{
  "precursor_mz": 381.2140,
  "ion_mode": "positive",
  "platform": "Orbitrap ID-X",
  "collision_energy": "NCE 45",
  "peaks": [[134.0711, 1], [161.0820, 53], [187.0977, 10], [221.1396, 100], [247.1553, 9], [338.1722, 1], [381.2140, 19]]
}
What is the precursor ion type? [M+H]+. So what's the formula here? C19H24N8O. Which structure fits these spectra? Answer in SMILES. Cc1cc(N2CCOCC2)nc(N2CCN(c3ccn4nccc4n3)CC2)n1. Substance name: 4-[6-methyl-2-(4-{pyrazolo[1,5-a]pyrimidin-5-yl}piperazin-1-yl)pyrimidin-4-yl]morpholine.
